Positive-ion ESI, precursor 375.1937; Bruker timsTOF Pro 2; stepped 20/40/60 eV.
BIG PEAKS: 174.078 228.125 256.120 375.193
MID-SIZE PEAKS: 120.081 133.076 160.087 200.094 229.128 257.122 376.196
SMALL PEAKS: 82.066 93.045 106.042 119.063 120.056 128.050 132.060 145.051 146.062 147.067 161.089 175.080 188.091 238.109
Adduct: [M+H]+
Candidate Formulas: C21H22N6O (+2.4 ppm), C15H24F2N6O3 (-3.7 ppm), C14H31FN2O6S (-6.0 ppm); 71 CHNOPSFCl formulas within 10 ppm
Formula: C21H22N6O
Fragments: 256.120 C13H14N5O+; 228.125 C12H14N5+; 200.094 C10H10N5+; 174.078 C8H8N5+; 160.087 C9H10N3+
Smiles: O=C(C1CCN(c2cncc(-n3cccn3)n2)CC1)N1CCc2ccccc21
